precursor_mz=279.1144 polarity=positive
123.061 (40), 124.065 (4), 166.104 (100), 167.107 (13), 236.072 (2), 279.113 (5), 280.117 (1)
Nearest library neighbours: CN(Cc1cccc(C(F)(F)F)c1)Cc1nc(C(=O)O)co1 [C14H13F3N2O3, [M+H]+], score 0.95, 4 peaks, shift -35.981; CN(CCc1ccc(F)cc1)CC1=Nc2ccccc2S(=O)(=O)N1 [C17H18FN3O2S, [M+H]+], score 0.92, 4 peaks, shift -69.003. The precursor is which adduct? [M+H]+. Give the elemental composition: C14H15FN2O3. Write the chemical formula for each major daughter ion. 166.104 C10H13FN+; 123.061 C8H8F+. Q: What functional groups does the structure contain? carboxylic acid; tertiary amine; benzene ring; aryl fluoride. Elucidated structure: Cc1ccc(F)c(CN(C)Cc2nc(C(=O)O)co2)c1. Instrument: Bruker timsTOF Pro 2. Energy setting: 20 eV. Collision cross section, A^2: 162.1.
